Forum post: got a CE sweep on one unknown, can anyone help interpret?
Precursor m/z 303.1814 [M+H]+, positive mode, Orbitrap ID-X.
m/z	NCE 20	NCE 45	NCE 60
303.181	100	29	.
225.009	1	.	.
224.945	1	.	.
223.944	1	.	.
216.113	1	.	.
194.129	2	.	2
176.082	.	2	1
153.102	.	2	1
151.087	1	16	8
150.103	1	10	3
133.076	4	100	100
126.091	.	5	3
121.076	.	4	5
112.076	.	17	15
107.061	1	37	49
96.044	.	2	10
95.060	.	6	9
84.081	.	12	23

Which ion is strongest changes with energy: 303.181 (C16H23N4O2+) at the low end, 133.076 (C8H9N2+) at the high end.
1. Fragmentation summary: 151.087 C8H11N2O+, 150.103 C8H12N3+, 133.076 C8H9N2+, 112.076 C6H10NO+, 107.061 C6H7N2+, 96.044 C5H6NO+, 84.081 C5H10N+
2. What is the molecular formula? C16H22N4O2
3. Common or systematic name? 1-acetyl-N-[1-(pyridin-2-yl)azetidin-3-yl]piperidine-4-carboxamide
4. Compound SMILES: CC(=O)N1CCC(C(=O)NC2CN(c3ccccn3)C2)CC1
